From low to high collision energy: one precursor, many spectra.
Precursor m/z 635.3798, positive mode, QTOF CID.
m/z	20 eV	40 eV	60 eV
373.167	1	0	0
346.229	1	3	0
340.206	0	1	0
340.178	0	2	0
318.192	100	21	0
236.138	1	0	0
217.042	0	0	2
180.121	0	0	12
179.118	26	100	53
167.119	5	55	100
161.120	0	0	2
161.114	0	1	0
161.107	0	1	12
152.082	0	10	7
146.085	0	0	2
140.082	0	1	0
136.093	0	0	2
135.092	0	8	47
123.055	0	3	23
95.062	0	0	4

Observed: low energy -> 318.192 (C16H24N5O2+) base peak; high energy -> 167.119 (C9H15N2O+) base peak.
{"adduct": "[2M+H]+", "fragments": "318.192 C16H24N5O2+; 179.118 C10H15N2O+; 167.119 C9H15N2O+; 161.107 C10H13N2+; 135.092 C8H11N2+; 123.055 C6H7N2O+", "formula": "C16H23N5O2", "smiles": "Cc1[nH]nc(C(=O)NCC2CCCOC2c2cnn(C)c2)c1C"}
